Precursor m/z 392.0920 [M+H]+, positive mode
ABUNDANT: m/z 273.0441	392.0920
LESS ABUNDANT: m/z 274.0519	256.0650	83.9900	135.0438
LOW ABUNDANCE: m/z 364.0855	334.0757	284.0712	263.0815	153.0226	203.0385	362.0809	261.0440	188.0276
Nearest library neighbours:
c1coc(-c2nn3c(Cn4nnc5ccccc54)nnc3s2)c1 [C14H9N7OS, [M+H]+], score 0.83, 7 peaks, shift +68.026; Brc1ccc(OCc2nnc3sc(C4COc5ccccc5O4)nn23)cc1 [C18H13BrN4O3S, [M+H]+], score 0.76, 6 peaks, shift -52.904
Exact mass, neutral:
391.0851
Formulas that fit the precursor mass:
C18H13N7O2S (-1.1 ppm), C11H15F5N5O3P (+3.7 ppm), C15H19FNO8P (+3.8 ppm), C11H18N7O5PS (+5.0 ppm); 78 CHNOPSFCl formulas within 5 ppm
Provide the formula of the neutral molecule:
C18H13N7O2S
Output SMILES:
c1ccc2c(c1)OCC(c1nn3c(Cn4nnc5ccccc54)nnc3s1)O2
MS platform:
Orbitrap ID-X
CE:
20% (normalized)
